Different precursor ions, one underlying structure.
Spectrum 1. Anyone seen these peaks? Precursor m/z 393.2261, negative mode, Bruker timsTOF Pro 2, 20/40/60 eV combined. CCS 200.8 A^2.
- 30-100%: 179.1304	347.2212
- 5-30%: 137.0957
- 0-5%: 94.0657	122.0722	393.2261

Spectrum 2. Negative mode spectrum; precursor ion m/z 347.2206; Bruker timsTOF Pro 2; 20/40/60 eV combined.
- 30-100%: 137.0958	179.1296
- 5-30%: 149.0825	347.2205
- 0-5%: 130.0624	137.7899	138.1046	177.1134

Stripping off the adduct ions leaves 348.2279 from 393.2261 as [M+HCOO]-; 348.2279 from 347.2206 as [M-H]-.
Question: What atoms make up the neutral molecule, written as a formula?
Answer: C17H28N6O2
Question: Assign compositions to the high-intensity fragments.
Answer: from the [M-H]- precursor, 179.1296 C9H15N4-; 177.1134 C9H13N4-; 149.0825 C7H9N4-; 138.1046 C7H12N3-
Question: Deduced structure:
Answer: CC(C)N1CCC(NC(=O)N2CCn3c(nnc3C(C)(C)C)C2)C1=O
Question: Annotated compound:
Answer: 3-tert-butyl-N-[2-oxo-1-(propan-2-yl)pyrrolidin-3-yl]-5H,6H,7H,8H-[1,2,4]triazolo[4,3-a]pyrazine-7-carboxamide
